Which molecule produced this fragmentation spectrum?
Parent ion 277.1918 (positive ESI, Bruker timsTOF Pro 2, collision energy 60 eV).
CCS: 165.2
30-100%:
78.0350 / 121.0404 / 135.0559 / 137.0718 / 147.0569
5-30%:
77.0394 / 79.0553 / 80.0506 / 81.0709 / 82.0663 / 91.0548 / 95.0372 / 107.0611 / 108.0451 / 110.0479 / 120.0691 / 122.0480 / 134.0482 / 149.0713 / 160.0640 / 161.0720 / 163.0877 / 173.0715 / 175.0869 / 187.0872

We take [M+H]+, so the intact neutral weighs 277.1918 - 1.0073 = 276.1845 Da.
Searched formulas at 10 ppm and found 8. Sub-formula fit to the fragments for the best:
C13H25FN2O3 -1.4 ppm, 42%
C16H24N2O2 +2.7 ppm, 97%
C11H25ClN6 +5.8 ppm, 63%
C9H21FN8O +8.3 ppm, 47%
With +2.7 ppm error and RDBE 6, C16H24N2O2 fits the fragments better than the alternatives.
Fragment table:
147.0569 C8H7N2O+, loss of C8H18O
137.0718 C7H9N2O+, loss of C9H16O
135.0559 C7H7N2O+, loss of C9H18O
121.0404 C6H5N2O+, loss of C10H20O
78.0350 C5H4N+, loss of C11H21NO2
The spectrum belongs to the C16H24N2O2 compound C1CCCC1C1CN(c2ncccc2OC)CCC1O.
